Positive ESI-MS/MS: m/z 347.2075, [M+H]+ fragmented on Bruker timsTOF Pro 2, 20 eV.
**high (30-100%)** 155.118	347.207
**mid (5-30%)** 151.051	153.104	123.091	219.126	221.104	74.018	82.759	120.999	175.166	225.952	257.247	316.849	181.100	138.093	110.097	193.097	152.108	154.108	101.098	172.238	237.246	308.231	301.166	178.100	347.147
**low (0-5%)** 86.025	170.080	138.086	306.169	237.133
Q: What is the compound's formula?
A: C18H26N4O3
Q: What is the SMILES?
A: C1CN2CCOCC2CN1C(=O)NCCc1cccc(C(=O)NC)c1
